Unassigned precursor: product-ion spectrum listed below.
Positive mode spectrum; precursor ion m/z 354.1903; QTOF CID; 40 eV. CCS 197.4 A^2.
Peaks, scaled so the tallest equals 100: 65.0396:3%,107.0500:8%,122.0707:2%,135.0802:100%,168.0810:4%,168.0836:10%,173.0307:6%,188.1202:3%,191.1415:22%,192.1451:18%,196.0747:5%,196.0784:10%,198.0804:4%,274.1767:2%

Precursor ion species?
[M+Na]+
Molecule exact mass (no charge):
331.2008
Peak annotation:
168.0810 C12H10N+; 135.0802 C9H11O+; 107.0500 C7H7O+; 65.0396 C5H5+
m/z 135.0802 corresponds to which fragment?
C9H11O+
What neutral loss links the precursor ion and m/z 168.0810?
C5H15N4NaO2
Formula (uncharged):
C17H25N5O2
Double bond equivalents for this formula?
8
Top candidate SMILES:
CC(C)COc1ccc(C(C)(C)C(=O)N(C)Cc2nnn[nH]2)cc1
